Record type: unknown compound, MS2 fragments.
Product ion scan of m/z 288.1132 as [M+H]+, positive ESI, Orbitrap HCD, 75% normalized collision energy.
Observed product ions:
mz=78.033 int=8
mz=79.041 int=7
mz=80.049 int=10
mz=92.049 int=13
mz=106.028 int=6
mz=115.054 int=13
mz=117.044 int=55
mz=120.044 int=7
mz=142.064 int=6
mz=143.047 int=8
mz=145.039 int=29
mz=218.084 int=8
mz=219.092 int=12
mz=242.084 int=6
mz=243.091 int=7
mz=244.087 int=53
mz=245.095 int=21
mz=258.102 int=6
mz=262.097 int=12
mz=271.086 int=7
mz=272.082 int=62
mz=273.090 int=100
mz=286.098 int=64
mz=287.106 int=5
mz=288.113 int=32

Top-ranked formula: C18H13N3O
Which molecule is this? Parvine
Structure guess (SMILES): O=c1c2cnccc2cc2n1CCc1c-2[nH]c2ccccc12
